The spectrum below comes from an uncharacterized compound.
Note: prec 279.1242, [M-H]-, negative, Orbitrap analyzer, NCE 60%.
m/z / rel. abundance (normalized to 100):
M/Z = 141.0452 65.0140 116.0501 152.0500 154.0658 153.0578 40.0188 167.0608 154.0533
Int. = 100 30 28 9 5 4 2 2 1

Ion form [M-H]-; neutral M computed as 279.1242 + 1.0073 = 280.1315.
formula_candidates=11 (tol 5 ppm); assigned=C16H16N4O; error=-3.3 ppm; rdbe=11
Main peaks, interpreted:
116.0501 C8H6N-, loss of C8H9N3O
65.0140 C3HN2-, loss of C13H14N2O
Likely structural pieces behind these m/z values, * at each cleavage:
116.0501 *c1c[nH]c2ccccc12
65.0140 *c1cc(*)[nH]n1
Formula C16H16N4O - structure O=C(NCC1CC1)c1cc(-c2c[nH]c3ccccc23)n[nH]1.
